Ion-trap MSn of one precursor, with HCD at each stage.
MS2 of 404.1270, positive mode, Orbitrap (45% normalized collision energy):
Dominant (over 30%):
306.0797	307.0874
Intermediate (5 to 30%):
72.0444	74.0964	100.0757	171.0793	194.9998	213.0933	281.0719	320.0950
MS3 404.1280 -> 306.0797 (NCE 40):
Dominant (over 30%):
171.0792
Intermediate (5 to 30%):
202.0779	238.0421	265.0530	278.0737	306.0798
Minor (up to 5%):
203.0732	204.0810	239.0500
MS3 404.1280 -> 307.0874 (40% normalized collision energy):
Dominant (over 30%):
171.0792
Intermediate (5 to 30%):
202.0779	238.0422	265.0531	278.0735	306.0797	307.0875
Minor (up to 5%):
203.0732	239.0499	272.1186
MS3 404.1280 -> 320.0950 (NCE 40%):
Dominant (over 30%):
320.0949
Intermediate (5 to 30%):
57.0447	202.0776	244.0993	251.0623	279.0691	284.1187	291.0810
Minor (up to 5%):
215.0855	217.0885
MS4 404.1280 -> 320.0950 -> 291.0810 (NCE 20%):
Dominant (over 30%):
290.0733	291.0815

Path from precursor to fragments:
C22H19ClN5O+ -(C4H6N2O)-> C18H13ClN3+
C22H19ClN5O+ -(C3H4N2O)-> C19H15ClN3+ -(HN2)-> C19H14ClN+
Ion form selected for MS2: [M+H]+
What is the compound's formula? C22H18ClN5O
Compound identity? BET-BAY 002
Can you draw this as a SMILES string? Cc1nnc(CC2C=C(c3ccc(Cl)cc3)c3ccccc3-n3c(C)nnc32)o1
